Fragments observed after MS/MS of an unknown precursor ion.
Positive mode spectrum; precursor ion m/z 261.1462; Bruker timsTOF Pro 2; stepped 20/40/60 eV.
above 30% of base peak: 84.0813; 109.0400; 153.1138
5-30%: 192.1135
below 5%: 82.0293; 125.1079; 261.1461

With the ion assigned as [M+H]+, the free molecule has mass 261.1462 - 1.0073 = 260.1389.
The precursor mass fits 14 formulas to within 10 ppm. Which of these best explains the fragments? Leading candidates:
C12H16N6O +1.4 ppm, 100%
C9H17FN6O2 -3.0 ppm, 100%
C10H21N4O2P -5.0 ppm, 91%
C11H21ClN4O -5.6 ppm, 41%
C11H20N2O5 +6.5 ppm, 41%
Coverage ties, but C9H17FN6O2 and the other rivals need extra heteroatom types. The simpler C12H16N6O is right (+1.4 ppm; RDBE 8).
The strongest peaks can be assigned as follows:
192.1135 C10H14N3O+, loss of C2H3N3
153.1138 C7H13N4+, loss of C5H4N2O
109.0400 C5H5N2O+, loss of C7H12N4
84.0813 C5H10N+, loss of C7H7N5O; tetrahydropyridinium (piperidine type)
82.0293 C4H4NO+, loss of C8H13N5
Matched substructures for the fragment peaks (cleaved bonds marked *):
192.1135 *C1CCCN(C(=O)c2cn[nH]c2C)C1
153.1138 *N1CCCC(n2ccnn2)C1
109.0400 *C(=O)c1cn[nH]c1C
84.0813 *C1CCCN(*)C1
Output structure c1cnnn1C1CCCN(C(=O)c2cn[nH]c2C)C1, formula C12H16N6O.
